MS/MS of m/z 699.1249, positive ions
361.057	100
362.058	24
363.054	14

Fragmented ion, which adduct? [2M+Na]+. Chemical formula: C14H15FN4OS2. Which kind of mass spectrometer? Bruker timsTOF Pro 2. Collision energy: stepped 20/40/60 eV. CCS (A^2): 242.5.
